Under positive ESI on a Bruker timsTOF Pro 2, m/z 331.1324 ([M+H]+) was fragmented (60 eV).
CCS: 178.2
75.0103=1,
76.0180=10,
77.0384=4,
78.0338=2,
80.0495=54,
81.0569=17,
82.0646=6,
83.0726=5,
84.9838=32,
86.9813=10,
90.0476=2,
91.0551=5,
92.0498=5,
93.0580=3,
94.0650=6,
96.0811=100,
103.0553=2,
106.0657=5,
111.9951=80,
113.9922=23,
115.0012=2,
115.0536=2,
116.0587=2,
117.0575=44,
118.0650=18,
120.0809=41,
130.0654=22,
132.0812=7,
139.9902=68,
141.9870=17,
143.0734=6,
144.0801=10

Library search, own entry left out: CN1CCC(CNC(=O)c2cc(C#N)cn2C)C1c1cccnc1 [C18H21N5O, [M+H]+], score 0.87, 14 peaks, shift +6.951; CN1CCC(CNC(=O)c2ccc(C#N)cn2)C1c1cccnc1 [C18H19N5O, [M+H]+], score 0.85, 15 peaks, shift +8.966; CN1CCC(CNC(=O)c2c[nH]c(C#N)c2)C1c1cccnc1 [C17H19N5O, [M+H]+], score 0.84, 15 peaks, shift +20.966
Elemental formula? C17H19ClN4O
Identify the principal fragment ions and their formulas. 139.9902 C6H3ClNO+; 130.0654 C9H8N+; 120.0809 C8H10N+; 118.0650 C8H8N+; 117.0575 C8H7N+; 111.9951 C5H3ClN+; 96.0811 C6H10N+; 80.0495 C5H6N+
Detected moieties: amide, tertiary amine, pyridine, pyrrolidine, aryl chloride
Connectivity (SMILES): CN1CCC(CNC(=O)c2ccncc2Cl)C1c1cccnc1
Chemical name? 3-chloro-N-{[(2R,3S)-1-methyl-2-(pyridin-3-yl)pyrrolidin-3-yl]methyl}pyridine-4-carboxamide
